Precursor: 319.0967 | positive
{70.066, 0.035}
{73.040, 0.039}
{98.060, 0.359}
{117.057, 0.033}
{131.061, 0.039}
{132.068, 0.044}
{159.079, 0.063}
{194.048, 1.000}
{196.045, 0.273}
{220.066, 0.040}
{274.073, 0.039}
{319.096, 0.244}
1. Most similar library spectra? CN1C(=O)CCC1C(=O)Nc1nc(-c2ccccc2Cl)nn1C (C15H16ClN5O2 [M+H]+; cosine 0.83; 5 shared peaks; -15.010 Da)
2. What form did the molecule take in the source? [M+H]+
3. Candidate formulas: C15H15ClN4O2 (+3.4 ppm), C13H16F6S (+5.4 ppm), C11H19N4O3PS (-6.7 ppm), C10H13ClF2N8 (-8.0 ppm), C12H15FN2O7 (+9.7 ppm); 74 CHNOPSFCl formulas within 10 ppm
4. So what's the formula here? C15H15ClN4O2
5. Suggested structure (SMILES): N(C(=O)C1CCCC(=O)N1)c1ccn(-c2ccccc2Cl)n1
6. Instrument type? Bruker timsTOF Pro 2
7. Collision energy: 20/40/60 eV combined
8. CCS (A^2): 174.5
